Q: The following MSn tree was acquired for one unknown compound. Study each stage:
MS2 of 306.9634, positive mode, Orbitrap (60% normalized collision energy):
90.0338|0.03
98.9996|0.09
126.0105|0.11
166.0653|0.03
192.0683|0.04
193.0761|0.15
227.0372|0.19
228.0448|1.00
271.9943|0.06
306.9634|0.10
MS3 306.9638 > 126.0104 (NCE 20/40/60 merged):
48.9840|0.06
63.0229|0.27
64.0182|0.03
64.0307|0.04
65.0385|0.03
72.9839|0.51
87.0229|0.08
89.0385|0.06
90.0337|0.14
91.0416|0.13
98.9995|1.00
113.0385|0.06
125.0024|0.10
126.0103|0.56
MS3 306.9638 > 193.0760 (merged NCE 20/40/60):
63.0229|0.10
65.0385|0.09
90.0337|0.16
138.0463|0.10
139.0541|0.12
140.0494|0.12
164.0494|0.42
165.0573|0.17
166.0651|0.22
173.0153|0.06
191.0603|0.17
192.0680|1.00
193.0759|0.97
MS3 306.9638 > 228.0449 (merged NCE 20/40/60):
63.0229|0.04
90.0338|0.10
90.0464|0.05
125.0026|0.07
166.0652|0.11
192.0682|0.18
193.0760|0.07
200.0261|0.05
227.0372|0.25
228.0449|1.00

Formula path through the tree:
C13H9BrClN2+ -(BrCl)-> C13H9N2+
C13H9BrClN2+ -(Br)-> C13H9ClN2+
Adduct	[M+H]+
Formula	C13H8BrClN2
Smiles	c1(-c2nc3ccc(Cl)cc3[nH]2)cccc(Br)c1
